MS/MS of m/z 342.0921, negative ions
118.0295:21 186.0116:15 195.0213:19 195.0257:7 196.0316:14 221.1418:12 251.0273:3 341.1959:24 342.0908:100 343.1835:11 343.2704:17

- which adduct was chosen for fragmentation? [M-H]-
- Monoisotopic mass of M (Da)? 343.0991
- Formula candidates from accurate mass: C17H17N3O3S (+0.9 ppm), C8H17F4N3O7 (-2.6 ppm), C10H20ClFN5O3P (+5.1 ppm), C12H15F2N7OS (-9.6 ppm), C10H18FN3O9 (-9.7 ppm); 77 CHNOPSFCl formulas within 10 ppm
- Which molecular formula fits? C17H17N3O3S
- Structure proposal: N#Cc1cccc(OCCN2CCc3cc(S(N)(=O)=O)ccc32)c1
- Which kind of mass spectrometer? Bruker timsTOF Pro 2
- Energy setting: 20/40/60 eV combined
- CCS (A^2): 188.1
